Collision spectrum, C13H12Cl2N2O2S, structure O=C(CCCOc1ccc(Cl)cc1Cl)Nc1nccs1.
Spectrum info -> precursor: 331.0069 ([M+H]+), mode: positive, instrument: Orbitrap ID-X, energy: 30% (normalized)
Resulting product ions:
69.0331 (8), 101.0164 (100), 126.9958 (2), 169.0430 (8), 230.9979 (2), 331.0081 (2)
